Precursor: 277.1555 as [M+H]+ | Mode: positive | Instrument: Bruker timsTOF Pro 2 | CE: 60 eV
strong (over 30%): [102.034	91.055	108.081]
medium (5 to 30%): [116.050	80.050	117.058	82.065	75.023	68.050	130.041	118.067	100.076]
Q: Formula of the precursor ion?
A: C15H21N2O3+
Q: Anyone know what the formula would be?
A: C15H20N2O3
Q: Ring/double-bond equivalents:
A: 7
Q: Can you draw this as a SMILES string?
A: COC1CC(CO)N(CCOc2cccc(C#N)c2)C1
Q: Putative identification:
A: 3-{2-[(2S,4R)-2-(hydroxymethyl)-4-methoxypyrrolidin-1-yl]ethoxy}benzonitrile
